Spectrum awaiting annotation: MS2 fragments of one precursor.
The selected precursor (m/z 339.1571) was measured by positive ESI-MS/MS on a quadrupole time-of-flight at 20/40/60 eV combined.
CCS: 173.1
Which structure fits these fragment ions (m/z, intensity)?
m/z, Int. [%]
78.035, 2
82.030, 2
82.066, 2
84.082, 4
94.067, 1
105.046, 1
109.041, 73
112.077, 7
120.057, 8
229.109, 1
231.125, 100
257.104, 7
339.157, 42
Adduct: [M+H]+
Formula: C17H18N6O2
Smiles: n1cc(C(=O)N2CCC(c3nc(-c4ccccn4)no3)CC2)c(C)[nH]1
